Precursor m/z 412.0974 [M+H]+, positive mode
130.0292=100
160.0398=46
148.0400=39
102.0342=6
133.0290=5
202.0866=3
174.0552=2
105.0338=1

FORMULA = C20H17N3O5S
PRECURSOR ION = C20H18N3O5S+
FRAGMENTS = 160.0398 C9H6NO2+; 148.0400 C8H6NO2+; 133.0290 C8H5O2+; 130.0292 C8H4NO+; 102.0342 C7H4N+
SMILES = CC(C)C(C(=O)OCc1cc(=O)n2ccsc2n1)N1C(=O)c2ccccc2C1=O
INSTRUMENT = Bruker timsTOF Pro 2
COLLISION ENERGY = 60 eV
CCS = 191.1
